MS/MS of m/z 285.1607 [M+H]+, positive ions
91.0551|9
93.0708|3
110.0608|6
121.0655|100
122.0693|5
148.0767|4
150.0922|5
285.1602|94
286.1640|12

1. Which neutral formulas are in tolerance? C15H25O3P (-2.5 ppm), C16H25ClO2 (-3.1 ppm), C17H20N2O2 (+3.3 ppm), C7H18F2N8O2 (+4.7 ppm); 22 CHNOPSFCl formulas within 10 ppm
2. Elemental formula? C17H20N2O2
3. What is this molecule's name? (2R,3S)-N-[(2-methoxyphenyl)methyl]-2-(pyridin-3-yl)oxolan-3-amine
4. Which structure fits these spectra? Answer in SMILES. COc1ccccc1CNC1CCOC1c1cccnc1
5. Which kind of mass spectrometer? Bruker timsTOF Pro 2
6. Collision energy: 20 eV
7. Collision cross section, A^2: 163.4
